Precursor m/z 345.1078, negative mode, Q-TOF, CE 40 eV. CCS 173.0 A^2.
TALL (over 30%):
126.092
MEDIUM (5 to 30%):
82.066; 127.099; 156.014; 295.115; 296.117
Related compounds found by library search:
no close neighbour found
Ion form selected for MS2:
[M-H]-
Write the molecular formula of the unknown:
C15H20F2N2O3S
Which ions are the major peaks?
127.099 C7H13NO-; 126.092 C7H12NO-; 82.066 C5H8N-
Functional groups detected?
amide, sulfone, aniline nitrogen, benzene ring
Propose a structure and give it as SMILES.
O=C(CCNc1ccccc1S(=O)(=O)C(F)F)NC1CCCC1
